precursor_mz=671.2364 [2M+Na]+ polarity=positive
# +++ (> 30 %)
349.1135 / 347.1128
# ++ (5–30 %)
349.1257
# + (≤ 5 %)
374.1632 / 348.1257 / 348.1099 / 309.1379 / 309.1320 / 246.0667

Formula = C16H21ClN2O3
Fragments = 347.1128 C16H21ClN2NaO3+
Instrument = Bruker timsTOF Pro 2
Collision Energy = 40 eV
Ccs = 261.9
